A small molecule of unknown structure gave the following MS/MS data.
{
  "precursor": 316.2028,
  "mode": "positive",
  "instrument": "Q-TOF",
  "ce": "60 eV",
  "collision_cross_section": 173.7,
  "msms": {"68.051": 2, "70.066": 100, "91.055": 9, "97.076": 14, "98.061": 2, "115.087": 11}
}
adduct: [M+H]+
formula: C18H25N3O2
groups: lactam; urea; benzene ring
smiles: O=C(NCC1(Cc2ccccc2)CCC1)NC1CCCNC1=O
